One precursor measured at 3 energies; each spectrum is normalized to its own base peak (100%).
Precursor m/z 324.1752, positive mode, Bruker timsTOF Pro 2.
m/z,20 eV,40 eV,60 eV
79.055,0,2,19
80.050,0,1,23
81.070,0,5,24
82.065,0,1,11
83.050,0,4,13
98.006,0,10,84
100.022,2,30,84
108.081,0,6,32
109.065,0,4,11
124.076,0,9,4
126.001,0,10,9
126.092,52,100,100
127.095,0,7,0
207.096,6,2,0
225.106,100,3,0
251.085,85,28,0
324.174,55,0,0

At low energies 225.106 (C11H17N2OS+) dominates the spectrum; 126.092 (C7H12NO+) does so at high energies.
ADDUCT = [M+H]+
FRAGMENTS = 251.085 C12H15N2O2S+, 225.106 C11H17N2OS+, 126.092 C7H12NO+, 109.065 C7H9O+, 108.081 C7H10N+, 100.022 C4H6NS+, 98.006 C4H4NS+, 83.050 C5H7O+
FORMULA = C16H25N3O2S
SMILES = CC(C)CNC(=O)N1CCCC(CC(=O)Nc2ccsc2)C1
